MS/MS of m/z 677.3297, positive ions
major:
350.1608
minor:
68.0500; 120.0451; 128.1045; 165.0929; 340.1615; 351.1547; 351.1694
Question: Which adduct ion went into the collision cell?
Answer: [2M+Na]+
Question: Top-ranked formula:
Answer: C17H21N5O2
Question: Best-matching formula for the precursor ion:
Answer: C34H42N10NaO4+
Question: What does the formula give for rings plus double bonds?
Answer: 10
Question: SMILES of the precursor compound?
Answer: COC1CC(c2nc(C3CC3)n[nH]2)N(C(=O)Cc2cccnc2)C1
Question: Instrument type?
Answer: Bruker timsTOF Pro 2
Question: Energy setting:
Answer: 60 eV
Question: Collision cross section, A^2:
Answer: 257.9
